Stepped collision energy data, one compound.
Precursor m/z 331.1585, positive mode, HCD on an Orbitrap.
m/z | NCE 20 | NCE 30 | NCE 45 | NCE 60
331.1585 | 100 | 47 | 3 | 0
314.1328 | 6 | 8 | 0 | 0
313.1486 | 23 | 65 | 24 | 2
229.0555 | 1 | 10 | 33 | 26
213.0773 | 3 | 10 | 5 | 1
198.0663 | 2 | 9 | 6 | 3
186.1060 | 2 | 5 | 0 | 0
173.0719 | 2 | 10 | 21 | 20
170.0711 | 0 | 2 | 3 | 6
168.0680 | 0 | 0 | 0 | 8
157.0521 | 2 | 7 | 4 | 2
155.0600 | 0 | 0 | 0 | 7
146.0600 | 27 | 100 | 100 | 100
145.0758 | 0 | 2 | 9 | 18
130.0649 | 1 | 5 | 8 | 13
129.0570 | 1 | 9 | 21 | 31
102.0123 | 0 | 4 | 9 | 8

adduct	[M+H]+
fragments	313.1486 C17H21N4S+, 229.0555 C11H9N4S+, 213.0773 C11H9N4O+
formula	C17H22N4OS
smiles	CCCCCCSc1nnc2c(n1)OC(C)Nc1ccccc1-2
name	3-(hexylsulfanyl)-6-methyl-6,7-dihydro[1,2,4]triazino[5,6-d][3,1]benzoxazepine
